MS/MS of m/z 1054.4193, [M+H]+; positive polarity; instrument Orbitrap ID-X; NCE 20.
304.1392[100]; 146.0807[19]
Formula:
C42H71NO29
What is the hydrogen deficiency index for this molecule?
8
Functional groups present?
ester, alcohol, secondary amine, glycoside
Structure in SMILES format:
CC(C)CC(=O)OC1OC(CO)C(OC2OC(C)C(NC3C=C(CO)C(OC4OC(CO)C(OC5OC(CO)C(OC6OC(CO)C(O)C(O)C6O)C(O)C5O)C(O)C4O)C(O)C3O)C(O)C2O)C(O)C1O
